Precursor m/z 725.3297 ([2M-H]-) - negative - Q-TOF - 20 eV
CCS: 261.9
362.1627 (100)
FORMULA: C19H25NO6
FRAGMENTS: 362.1627 C19H24NO6-
